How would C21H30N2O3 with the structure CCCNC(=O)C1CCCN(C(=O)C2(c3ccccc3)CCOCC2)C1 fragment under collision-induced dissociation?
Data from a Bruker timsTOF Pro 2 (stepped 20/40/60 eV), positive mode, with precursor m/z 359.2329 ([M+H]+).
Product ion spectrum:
INTENSE, over 30% at m/z 359.2335 [C21H31N2O3+] 161.0972 [C11H13O+] 171.1502 [C9H19N2O+] 131.0865 [C10H11+] 91.0555 [C7H7+] 153.1397 [C9H17N2+].
MODERATE, 5 to 30% at m/z 143.0865 [C11H11+] 105.0710 [C8H9+].
